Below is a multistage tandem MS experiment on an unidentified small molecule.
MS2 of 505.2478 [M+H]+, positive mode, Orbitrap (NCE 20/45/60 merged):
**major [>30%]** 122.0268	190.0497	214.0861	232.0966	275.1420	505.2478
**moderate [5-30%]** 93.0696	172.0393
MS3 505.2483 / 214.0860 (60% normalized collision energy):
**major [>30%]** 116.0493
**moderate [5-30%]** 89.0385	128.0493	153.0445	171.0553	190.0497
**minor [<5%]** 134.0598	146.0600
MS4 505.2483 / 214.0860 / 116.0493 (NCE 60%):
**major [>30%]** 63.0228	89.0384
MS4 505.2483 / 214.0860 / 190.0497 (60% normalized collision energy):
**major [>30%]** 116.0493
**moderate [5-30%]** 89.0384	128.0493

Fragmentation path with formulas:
C25H37N4O5S+, minus C12H25N3O3S gives C13H12NO2+, minus C5H6O2 gives C8H6N+
{"formula": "C25H36N4O5S", "smiles": "OC(CN1C2CCC1CC(NC(=O)c1cc3ccccc3n(C(C)C)c1=O)C2)CN(C)S(C)(=O)=O", "name": "Velusetrag"}
